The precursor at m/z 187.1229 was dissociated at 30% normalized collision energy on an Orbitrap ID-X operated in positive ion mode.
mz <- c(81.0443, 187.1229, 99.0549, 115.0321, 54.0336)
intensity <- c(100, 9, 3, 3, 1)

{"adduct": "[M+H]+", "formula": "C12H14N2", "precursor_ion": "C12H15N2+", "fragments": "81.0443 C4H5N2+", "rdbe": "7", "class": "Benzenoids > Benzene and substituted derivatives > Xylenes", "smiles": "Cc1cccc(Cc2cnc[nH]2)c1C", "name": "Detomidine"}
